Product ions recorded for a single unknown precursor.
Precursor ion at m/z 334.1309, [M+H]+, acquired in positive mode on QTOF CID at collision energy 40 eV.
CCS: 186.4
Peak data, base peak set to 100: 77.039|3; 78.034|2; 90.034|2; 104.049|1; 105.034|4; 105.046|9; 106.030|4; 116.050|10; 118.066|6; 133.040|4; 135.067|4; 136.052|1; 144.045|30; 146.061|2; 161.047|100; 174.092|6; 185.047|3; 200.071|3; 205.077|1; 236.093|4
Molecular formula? C18H15N5O2
Which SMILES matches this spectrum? CCc1onc(-c2ccccc2)c1C(=O)Nc1ccc2[nH]nnc2c1
